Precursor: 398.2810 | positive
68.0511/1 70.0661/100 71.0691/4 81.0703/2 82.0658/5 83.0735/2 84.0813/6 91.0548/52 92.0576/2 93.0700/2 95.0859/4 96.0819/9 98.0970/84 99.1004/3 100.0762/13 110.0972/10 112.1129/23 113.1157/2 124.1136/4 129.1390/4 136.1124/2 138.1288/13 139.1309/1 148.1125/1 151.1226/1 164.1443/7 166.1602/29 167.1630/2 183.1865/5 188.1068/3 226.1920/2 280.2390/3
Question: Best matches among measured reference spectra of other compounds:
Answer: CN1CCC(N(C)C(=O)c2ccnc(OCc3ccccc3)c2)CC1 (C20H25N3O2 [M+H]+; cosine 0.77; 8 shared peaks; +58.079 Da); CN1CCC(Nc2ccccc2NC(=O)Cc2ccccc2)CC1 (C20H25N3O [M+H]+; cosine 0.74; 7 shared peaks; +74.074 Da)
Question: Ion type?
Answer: [M+H]+
Question: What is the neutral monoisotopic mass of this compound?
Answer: 397.2729
Question: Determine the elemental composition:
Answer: C24H35N3O2
Question: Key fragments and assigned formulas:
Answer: 166.1602 C11H20N+, 138.1288 C9H16N+, 112.1129 C7H14N+, 110.0972 C7H12N+, 100.0762 C5H10NO+, 98.0970 C6H12N+, 91.0548 C7H7+, 70.0661 C4H8N+
Question: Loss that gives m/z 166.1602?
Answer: C13H16N2O2
Question: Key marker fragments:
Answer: 91.0548 = benzyl/tropylium; 84.0813 = tetrahydropyridinium (piperidine type); 70.0661 = pyrrolinium (proline/pyrrolidine immonium)
Question: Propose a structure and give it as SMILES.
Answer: CC(NC(=O)C1CCCN1C(=O)Cc1ccccc1)C1CCCN(C2CCC2)C1
Question: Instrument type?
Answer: Bruker timsTOF Pro 2
Question: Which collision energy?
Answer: 60 eV
Question: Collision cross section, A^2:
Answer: 190.8
